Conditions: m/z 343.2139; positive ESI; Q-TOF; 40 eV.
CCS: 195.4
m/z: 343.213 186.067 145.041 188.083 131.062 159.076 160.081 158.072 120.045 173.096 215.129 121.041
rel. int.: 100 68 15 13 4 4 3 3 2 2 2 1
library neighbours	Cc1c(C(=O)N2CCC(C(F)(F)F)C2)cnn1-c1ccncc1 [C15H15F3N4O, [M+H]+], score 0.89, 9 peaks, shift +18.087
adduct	[M+H]+
neutral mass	342.2056
formula	C19H26N4O2
precursor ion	C19H27N4O2+
rdbe	9
smiles	Cc1c(C(=O)N2CCOC(C(C)(C)C)CC2)cnn1-c1ccncc1
